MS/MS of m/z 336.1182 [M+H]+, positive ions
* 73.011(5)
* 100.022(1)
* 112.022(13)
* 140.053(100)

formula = C16H18FN3O2S
fragments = 140.053 C7H10NS+
smiles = s1c(C)cnc1C(CC)NC(=O)C(=O)Nc1ccc(C)cc1F
instrument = Bruker timsTOF Pro 2
collision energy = 40 eV
ccs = 182.4
